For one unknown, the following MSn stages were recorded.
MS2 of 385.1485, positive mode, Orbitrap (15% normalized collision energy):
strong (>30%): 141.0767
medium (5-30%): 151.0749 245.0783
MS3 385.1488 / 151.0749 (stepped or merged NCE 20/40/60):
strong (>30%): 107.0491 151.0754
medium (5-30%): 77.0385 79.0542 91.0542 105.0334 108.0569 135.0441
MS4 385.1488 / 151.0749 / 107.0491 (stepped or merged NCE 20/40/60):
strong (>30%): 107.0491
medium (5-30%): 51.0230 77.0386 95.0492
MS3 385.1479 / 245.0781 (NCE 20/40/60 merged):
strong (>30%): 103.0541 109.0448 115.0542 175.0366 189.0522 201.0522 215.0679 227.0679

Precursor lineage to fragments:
C17H20F3N4O3+, minus C5H8N4O gives C12H12F3O2+
State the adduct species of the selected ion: [M+H]+. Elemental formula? C17H19F3N4O3. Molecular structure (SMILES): C1COCCC1(NC(=O)CCn1ccnn1)c1cccc(OC(F)(F)F)c1.
